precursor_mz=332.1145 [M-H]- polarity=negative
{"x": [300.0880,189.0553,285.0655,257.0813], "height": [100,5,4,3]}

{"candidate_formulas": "C17H19NO6 (+1.6 ppm), C10H22ClF2N5OS (+4.8 ppm), C17H20ClN3O2 (-7.9 ppm), C10H20ClN9S (-9.9 ppm), C11H23ClF2N3O2P (+10.0 ppm); 59 CHNOPSFCl formulas within 10 ppm", "formula": "C17H19NO6", "precursor_ion": "C17H18NO6-", "groups": "ester, amide, methoxy, benzene ring", "smiles": "COC(=O)C(C)(C)NC(=O)Cc1cc(=O)oc2cc(OC)ccc12", "name": "methyl 2-[2-(7-methoxy-2-oxo-2H-chromen-4-yl)acetamido]-2-methylpropanoate", "instrument": "Bruker timsTOF Pro 2", "collision_energy": "20 eV", "ccs": "186.4"}
